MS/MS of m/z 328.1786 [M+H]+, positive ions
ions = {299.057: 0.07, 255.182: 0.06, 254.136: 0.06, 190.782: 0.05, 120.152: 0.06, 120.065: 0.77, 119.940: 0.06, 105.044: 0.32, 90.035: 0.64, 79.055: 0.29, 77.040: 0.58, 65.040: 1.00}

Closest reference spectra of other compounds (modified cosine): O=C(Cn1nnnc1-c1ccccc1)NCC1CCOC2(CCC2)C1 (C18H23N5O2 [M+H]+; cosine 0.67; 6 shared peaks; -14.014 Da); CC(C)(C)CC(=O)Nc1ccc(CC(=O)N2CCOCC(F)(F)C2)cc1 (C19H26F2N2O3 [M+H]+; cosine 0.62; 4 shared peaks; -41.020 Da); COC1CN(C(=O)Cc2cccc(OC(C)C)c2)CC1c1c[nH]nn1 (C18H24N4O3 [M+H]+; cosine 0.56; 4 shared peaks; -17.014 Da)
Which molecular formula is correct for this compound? C17H21N5O2
Annotation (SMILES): O=C(CC1CCC2(CCC2)CO1)Nc1cccc(-c2nnn[nH]2)c1
Instrument: Bruker timsTOF Pro 2
Energy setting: 60 eV
Collision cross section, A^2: 256.7
